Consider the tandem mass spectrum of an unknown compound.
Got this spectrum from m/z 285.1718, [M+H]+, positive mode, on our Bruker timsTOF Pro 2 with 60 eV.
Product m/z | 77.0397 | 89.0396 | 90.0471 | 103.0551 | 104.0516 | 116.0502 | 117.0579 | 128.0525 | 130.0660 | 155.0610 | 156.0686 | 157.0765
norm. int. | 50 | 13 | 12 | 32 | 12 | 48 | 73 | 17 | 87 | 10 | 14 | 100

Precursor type [M+H]+; M(neutral) = 285.1718 - 1.0073 = 284.1645 Da.
Accurate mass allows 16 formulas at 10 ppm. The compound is C16H20N4O (+2.9 ppm, 9 rings plus double bonds).
Formulas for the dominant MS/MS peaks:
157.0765 C10H9N2+, loss of C6H12N2O
156.0686 C10H8N2+, loss of C6H13N2O
155.0610 C10H7N2+, loss of C6H14N2O
77.0397 C6H5+, loss of C10H16N4O; phenyl
Which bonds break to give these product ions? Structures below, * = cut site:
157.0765 *Cc1ccn(-c2ccccc2)n1
156.0686 *Cc1ccn(-c2ccccc2)n1
155.0610 *Cc1ccn(-c2ccccc2)n1
77.0397 *c1ccccc1
Spectrum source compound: CC1C(=O)NCCCN1Cc1ccn(-c2ccccc2)n1, C16H20N4O.
